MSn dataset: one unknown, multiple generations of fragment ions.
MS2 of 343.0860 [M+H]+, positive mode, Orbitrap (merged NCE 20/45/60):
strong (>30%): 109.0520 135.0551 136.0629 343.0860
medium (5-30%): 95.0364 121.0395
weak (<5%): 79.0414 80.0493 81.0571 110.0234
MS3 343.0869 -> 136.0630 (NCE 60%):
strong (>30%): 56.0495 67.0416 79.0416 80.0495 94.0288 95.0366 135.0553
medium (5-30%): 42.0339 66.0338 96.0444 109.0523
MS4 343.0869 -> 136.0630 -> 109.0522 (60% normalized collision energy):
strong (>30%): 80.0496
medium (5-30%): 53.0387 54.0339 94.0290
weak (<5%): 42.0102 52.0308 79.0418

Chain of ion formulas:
C16H15N4O3S+ -(C9H7N2O2S)-> C7H8N2O+ -(CHN)-> C6H7NO+
Chemical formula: C16H14N4O3S. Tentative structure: O1CCN(S(=O)(=O)c2cnn(-c3ccccc3)c2)c2cnccc21.
